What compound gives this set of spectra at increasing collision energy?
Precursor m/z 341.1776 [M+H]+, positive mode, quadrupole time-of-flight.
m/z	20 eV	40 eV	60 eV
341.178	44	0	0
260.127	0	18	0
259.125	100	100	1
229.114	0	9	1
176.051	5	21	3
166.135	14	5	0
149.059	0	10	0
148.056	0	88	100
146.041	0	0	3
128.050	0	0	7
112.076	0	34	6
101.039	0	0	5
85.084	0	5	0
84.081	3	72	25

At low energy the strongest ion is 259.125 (C15H16FN2O+), but at high energy 148.056 (C9H7FN+) outgrows it.
FRAGMENTS: 259.125 C15H16FN2O+, 176.051 C10H7FNO+, 148.056 C9H7FN+, 112.076 C6H10NO+, 84.081 C5H10N+
FORMULA: C19H21FN4O
SMILES: C(C(=O)N1CCCC1Cn1cc(C)cn1)c1c[nH]c2cc(F)ccc12
